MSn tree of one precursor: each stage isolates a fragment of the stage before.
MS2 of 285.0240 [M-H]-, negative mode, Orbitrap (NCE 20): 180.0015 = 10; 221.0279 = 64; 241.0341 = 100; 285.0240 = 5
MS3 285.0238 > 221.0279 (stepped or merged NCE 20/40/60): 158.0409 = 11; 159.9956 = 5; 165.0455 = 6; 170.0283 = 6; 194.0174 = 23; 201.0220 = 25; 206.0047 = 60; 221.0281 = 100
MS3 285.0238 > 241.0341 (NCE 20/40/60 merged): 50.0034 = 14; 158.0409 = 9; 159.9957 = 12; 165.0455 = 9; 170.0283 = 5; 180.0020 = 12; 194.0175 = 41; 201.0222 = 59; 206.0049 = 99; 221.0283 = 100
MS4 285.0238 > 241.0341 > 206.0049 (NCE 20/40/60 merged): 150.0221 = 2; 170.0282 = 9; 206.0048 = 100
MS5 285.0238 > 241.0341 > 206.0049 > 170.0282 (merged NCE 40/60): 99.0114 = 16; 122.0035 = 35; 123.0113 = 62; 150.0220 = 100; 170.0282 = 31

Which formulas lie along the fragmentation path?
C12H8ClF2N2O2- -(CHFO2)-> C11H7ClFN2-
C12H8ClF2N2O2- -(CO2)-> C11H8ClF2N2- -(CH4F)-> C10H4ClFN2- -(ClH)-> C10H3FN2-
{"formula": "C12H9ClF2N2O2", "smiles": "Cc1nn(-c2cccc(Cl)c2)c(C(F)F)c1C(=O)O", "name": "1-(3-chlorophenyl)-5-(difluoromethyl)-3-methyl-1H-pyrazole-4-carboxylic acid"}
